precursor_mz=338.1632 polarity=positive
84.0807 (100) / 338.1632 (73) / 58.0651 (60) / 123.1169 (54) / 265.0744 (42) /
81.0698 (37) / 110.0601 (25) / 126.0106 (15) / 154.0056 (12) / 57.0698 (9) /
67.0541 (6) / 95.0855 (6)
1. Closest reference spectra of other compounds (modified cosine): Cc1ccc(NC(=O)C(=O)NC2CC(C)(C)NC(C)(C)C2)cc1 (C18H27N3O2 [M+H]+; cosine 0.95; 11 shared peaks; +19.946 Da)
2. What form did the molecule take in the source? [M+H]+
3. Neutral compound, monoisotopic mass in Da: 337.1557
4. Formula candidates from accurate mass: C17H24ClN3O2 (+0.6 ppm), C16H24N3O3P (+1.2 ppm), C10H24ClN9S (-1.4 ppm), C13H25FN3O4P (-2.2 ppm), C16H29Cl2NO2 (-4.8 ppm); 18 CHNOPSFCl formulas within 5 ppm
5. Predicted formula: C17H24ClN3O2
6. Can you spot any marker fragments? 84.0807 = tetrahydropyridinium (piperidine type), 57.0698 = butyl cation
7. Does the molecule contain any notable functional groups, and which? amide; secondary amine; benzene ring; piperidine; aryl chloride
8. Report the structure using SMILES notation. CC1(C)CC(NC(=O)C(=O)Nc2ccc(Cl)cc2)CC(C)(C)N1
9. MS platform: Orbitrap ID-X
10. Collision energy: stepped or merged NCE 20/30/45/60
